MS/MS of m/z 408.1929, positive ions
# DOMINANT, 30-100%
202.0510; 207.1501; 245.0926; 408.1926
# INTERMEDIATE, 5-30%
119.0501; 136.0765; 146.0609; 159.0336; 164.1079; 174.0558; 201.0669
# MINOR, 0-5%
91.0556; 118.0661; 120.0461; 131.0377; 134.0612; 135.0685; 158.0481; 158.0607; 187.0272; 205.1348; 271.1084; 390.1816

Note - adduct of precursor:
[M+H]+
Candidate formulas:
C23H31ClFNS (+1.6 ppm), C23H25N3O4 (+2.7 ppm), C19H31ClFNO5 (-4.6 ppm), C23H28ClF2NO (+7.1 ppm); 107 CHNOPSFCl formulas within 10 ppm
State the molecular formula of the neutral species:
C23H25N3O4
SMILES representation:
CCOc1ccccc1N1CCN(C(=O)c2cnc3cc(OC)ccc3c2O)CC1
Any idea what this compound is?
3-[4-(2-ethoxyphenyl)piperazine-1-carbonyl]-7-methoxyquinolin-4-ol
MS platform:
Bruker timsTOF Pro 2
CE:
stepped 20/40/60 eV
CCS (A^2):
197.4
